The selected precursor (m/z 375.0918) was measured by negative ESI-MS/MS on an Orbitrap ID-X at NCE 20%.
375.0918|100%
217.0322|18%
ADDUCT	[M-H]-
FORMULA	C20H16N4O2S
FRAGMENTS	217.0322 C12H9O2S-
SMILES	O=S(=O)(Nc1cc(-c2cccnc2)[nH]n1)c1cccc(-c2ccccc2)c1
